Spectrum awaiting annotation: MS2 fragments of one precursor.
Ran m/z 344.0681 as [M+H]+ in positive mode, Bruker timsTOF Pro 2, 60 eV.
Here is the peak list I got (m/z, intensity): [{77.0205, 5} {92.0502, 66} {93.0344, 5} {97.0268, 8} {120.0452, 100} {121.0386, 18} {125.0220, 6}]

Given [M+H]+, one obtains M = 344.0681 - 1.0073 = 343.0608 Da.
100 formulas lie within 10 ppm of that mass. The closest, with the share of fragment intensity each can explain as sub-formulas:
C16H10FN3O5 +1.1 ppm, 100%
C13H15Cl2N5O2 +1.6 ppm, 100%
C14H12F3N3O2S +1.7 ppm, 100%
Coverage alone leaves C14H12F3N3O2S and C16H10FN3O5 tied. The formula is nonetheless C14H12F3N3O2S (+1.7 ppm, RDBE 9).
Diagnostic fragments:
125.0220 C4H4F3O+, loss of C10H9N3OS
97.0268 C3H4F3+, loss of C11H9N3O2S
77.0205 C3H3F2+, loss of C11H10FN3O2S
Give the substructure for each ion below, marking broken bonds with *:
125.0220 *C(=O)CCC(F)(F)F
97.0268 *CCC(F)(F)F
The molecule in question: N-(1,3-thiazol-2-yl)-4-(4,4,4-trifluorobutanamido)benzamide (C14H12F3N3O2S), SMILES s1ccnc1NC(=O)c1ccc(NC(=O)CCC(F)(F)F)cc1.
